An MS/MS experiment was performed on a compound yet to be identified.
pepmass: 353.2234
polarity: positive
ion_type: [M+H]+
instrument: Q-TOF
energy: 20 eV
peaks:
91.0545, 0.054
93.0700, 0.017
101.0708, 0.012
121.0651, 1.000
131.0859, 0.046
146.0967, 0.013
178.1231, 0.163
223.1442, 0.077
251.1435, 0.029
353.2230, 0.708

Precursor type [M+H]+; M(neutral) = 353.2234 - 1.0073 = 352.2161 Da.
10 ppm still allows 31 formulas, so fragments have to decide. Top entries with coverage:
C19H29FN2O3 -0.3 ppm, 98%
C22H28N2O2 +3.0 ppm, 100%
C19H32N2O2S -6.6 ppm, 98%
Equal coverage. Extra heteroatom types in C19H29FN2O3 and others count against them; C22H28N2O2 stands (+3.0 ppm, RDBE 10).
Observed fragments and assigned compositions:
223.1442 C12H19N2O2+, loss of C10H10
178.1231 C11H16NO+, loss of C11H13NO
131.0859 C10H11+, loss of C12H18N2O2
121.0651 C8H9O+, loss of C14H20N2O
91.0545 C7H7+, loss of C15H22N2O2; benzyl/tropylium
Fragment-to-structure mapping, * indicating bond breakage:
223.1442 *NC(=O)C(C)N(C)Cc1ccccc1OC
178.1231 *C(C)N(C)Cc1ccccc1OC
131.0859 *C1CCCc2ccccc21
121.0651 *Cc1ccccc1OC
The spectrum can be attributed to 2-{[(2-methoxyphenyl)methyl](methyl)amino}-N-(1,2,3,4-tetrahydronaphthalen-1-yl)propanamide, C22H28N2O2, COc1ccccc1CN(C)C(C)C(=O)NC1CCCc2ccccc21.
